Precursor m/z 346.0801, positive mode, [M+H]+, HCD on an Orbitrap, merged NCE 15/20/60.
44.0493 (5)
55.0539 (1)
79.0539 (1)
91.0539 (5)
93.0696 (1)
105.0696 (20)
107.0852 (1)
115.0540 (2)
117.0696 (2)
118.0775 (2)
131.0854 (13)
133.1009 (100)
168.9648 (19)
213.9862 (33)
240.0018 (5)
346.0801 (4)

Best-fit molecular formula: C18H20BrNO. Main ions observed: 213.9862 C8H9BrNO+; 168.9648 C7H6Br+; 133.1009 C10H13+; 131.0854 C10H11+; 105.0696 C8H9+. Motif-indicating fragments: 91.0539 = benzyl/tropylium. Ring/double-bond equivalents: 9. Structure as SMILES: c1(C)ccc(C)cc1C(C)NC(=O)Cc1ccc(Br)cc1.
